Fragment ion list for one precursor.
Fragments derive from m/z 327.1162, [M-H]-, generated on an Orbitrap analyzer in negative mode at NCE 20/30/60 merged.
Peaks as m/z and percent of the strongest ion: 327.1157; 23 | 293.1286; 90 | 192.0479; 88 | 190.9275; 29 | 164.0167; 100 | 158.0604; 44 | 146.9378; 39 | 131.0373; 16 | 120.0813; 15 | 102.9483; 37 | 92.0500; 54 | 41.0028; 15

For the [M-H]- case the neutral comes to 327.1162 + 1.0073 = 328.1235 Da.
Note: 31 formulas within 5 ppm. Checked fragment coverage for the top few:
C11H17FN8OS +1.4 ppm, 63%
C8H18F2N8O2S -2.1 ppm, 61%
C10H16N8O5 -2.7 ppm, 63%
C18H20N2O2S -3.3 ppm, 80%
With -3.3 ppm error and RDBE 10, C18H20N2O2S fits the fragments better than the alternatives.
Candidate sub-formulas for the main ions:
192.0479 C10H10NOS-, loss of C8H9NO
164.0167 C8H6NOS-, loss of C10H13NO
131.0373 C8H5NO-, loss of C10H14NOS
120.0813 C8H10N-, loss of C10H9NO2S
92.0500 C6H6N-, loss of C12H13NO2S
Candidate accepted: c1ccc(NC(=O)CSCC(=O)Nc2ccc(C)cc2C)cc1, C18H20N2O2S.
